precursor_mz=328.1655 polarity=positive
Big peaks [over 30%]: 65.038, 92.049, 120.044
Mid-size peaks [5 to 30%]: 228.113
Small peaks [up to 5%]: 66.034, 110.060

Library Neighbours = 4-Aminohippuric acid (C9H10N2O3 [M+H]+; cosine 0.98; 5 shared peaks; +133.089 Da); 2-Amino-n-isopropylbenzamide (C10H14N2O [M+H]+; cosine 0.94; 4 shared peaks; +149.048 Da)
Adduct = [M+H]+
Candidate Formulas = C18H21N3O3 (-0.2 ppm), C16H23F2N3S (+0.5 ppm), C13H22ClN7O (+2.4 ppm), C15H22FN3O4 (-3.7 ppm); 17 CHNOPSFCl formulas within 5 ppm
Formula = C18H21N3O3
Precursor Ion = C18H22N3O3+
Smiles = CC(C)(C)OC(=O)Nc1ccccc1NC(=O)c1ccc(N)cc1
Instrument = Orbitrap ID-X, MSn scans merged into one pseudo-MS2
Collision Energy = NCE 20/30/40/60 merged
